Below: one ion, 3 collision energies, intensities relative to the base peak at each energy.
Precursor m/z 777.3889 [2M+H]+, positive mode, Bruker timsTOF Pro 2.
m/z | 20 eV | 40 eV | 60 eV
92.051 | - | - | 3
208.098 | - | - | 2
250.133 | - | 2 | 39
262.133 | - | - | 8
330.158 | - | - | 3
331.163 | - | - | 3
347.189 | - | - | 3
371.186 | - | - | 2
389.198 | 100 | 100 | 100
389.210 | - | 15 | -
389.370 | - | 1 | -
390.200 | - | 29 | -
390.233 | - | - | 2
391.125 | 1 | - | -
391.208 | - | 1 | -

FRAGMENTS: 389.198 C23H25N4O2+, 250.133 C16H16N3+
FORMULA: C23H24N4O2
SMILES: CC(=O)N1CCC(C(=O)Nc2cc(-c3ccc(C)cc3)nn2-c2ccccc2)C1
